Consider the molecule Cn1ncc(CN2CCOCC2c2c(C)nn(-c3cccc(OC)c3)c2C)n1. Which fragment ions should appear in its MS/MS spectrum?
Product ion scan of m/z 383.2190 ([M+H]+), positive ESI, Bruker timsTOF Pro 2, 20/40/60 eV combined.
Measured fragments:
{"x": [383.2197,245.1292,96.0567,229.1345,287.1637,139.0988,215.1187,181.1091,148.0767,244.1217,256.1455,201.1033,107.0502,174.0921,111.0673],
 "rel_int": [1.00,0.36,0.32,0.28,0.11,0.08,0.07,0.07,0.06,0.05,0.03,0.03,0.02,0.02,0.02],
 "ann": ["C20H27N6O2+","C14H17N2O2+","C4H6N3+","C14H17N2O+","","C6H11N4+","C13H15N2O+","C8H13N4O+","C9H10NO+","C12H14N5O+","C15H18N3O+","C12H13N2O+","C7H7O+","","C4H7N4+"]}
CCS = 196.8
